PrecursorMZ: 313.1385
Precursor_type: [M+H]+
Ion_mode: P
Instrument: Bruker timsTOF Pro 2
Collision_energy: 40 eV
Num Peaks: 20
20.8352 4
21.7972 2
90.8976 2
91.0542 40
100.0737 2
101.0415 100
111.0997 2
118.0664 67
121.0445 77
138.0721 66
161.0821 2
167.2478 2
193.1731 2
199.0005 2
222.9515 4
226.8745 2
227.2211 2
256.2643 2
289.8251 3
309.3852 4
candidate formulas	C8H21FN8S2 (-0.8 ppm), C15H21FN2O2S (+1.4 ppm), C12H25FN2O2S2 (-9.4 ppm); 38 CHNOPSFCl formulas within 10 ppm
formula	C15H21FN2O2S
fragments	138.0721 C8H9FN+; 121.0445 C8H6F+; 101.0415 C5H9S+; 91.0542 C7H7+
diagnostic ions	91.0542 = benzyl/tropylium
smiles	COC(CNC(=O)NCC1(SC)CC1)c1ccc(F)cc1
